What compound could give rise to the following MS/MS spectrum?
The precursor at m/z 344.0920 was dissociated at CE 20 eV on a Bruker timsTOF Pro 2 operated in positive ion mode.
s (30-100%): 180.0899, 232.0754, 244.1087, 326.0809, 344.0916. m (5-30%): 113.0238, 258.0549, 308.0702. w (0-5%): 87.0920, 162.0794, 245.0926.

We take [M+H]+, so the intact neutral weighs 344.0920 - 1.0073 = 343.0847 Da.
88 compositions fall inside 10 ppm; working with C13H17N3O6S (+2.7 ppm; RDBE 7).
Taking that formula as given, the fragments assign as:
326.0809 C13H16N3O5S+, loss of water (H2O)
308.0702 C13H14N3O4S+, loss of two waters (H4O2)
232.0754 C8H14N3O3S+, loss of C5H4O3
180.0899 C9H12N2O2+, loss of C4H6NO4S
113.0238 C5H5O3+, loss of C8H13N3O3S
Which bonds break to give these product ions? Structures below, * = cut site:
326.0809 *C(=O)C1(C(=O)N2CCN(S(=O)(=O)Cc3ccon3)CC2)CC1
232.0754 *N1CCN(S(=O)(=O)Cc2ccon2)CC1
180.0899 *C(=O)C1(C(=O)N2CCN(*)CC2)CC1
113.0238 *C(=O)C1(C(=O)O)CC1
The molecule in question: 1-{4-[(1,2-oxazol-3-yl)methanesulfonyl]piperazine-1-carbonyl}cyclopropane-1-carboxylic acid (C13H17N3O6S), SMILES C1CN(C(=O)C2(C(=O)O)CC2)CCN1S(=O)(=O)Cc1ccon1.
